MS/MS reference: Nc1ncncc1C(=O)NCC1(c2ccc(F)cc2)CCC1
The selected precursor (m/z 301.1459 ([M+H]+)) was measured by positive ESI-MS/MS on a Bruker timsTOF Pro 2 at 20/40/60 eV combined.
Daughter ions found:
{"msms": [[301.147,100],[273.116,16],[255.105,3],[152.088,7],[150.055,9],[139.062,3],[135.061,5],[133.046,3],[122.037,17],[121.051,6],[115.055,4],[109.045,21],[95.030,8]]}
